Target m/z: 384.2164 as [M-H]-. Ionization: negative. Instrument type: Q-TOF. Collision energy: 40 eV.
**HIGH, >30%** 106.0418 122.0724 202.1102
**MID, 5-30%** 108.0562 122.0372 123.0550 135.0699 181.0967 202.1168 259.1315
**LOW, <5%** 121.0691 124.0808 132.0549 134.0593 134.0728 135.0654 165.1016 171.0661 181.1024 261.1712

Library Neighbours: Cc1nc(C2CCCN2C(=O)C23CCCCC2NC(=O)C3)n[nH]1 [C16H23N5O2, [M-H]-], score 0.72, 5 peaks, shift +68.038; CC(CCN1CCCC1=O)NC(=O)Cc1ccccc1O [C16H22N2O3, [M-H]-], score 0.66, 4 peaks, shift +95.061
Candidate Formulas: C19H27N7O2 (+2.7 ppm), C13H29F2N7O4 (-3.2 ppm), C19H35N3OS2 (+4.0 ppm), C11H31N9O4S (+4.4 ppm), C13H32ClN7O4 (+8.4 ppm); 46 CHNOPSFCl formulas within 10 ppm
Formula: C19H27N7O2
Smiles: Cc1cc(C)nc(-n2nc(C)cc2NC(=O)CNC2CCCCC2C(N)=O)n1
Name: 2-[({[1-(4,6-dimethylpyrimidin-2-yl)-3-methyl-1H-pyrazol-5-yl]carbamoyl}methyl)amino]cyclohexane-1-carboxamide
